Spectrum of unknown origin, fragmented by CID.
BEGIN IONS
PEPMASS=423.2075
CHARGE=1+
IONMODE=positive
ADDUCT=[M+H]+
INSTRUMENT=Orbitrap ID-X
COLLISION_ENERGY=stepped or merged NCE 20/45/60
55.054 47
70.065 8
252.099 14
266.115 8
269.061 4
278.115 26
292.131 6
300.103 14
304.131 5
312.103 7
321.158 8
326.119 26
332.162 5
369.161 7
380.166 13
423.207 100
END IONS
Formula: C21H26N8S
Annotation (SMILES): CSc1ccccc1Nc1nc(N2CCNCC2)nc2c(NCC3CC3)ncnc12
Which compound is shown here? KHK-IN-1
